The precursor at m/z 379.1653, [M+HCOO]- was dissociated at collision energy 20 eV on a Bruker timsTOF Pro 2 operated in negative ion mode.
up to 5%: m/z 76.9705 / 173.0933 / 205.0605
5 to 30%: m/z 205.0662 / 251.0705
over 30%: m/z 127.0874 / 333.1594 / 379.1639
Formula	C13H26N4O4S
Smiles	CCN(CCCNC(=O)N1CCC(C(N)=O)CC1)S(C)(=O)=O
